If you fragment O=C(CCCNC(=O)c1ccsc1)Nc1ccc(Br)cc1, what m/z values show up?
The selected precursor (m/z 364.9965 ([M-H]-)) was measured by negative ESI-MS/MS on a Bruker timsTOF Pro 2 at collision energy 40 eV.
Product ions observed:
78.9193 95.4 | 82.0297 5.7 | 82.9966 38.0 | 126.0010 3.2 | 160.0415 2.6 | 166.0293 2.5 |
166.0329 17.3 | 169.9615 100.0 | 194.0254 6.1 | 194.0298 4.1
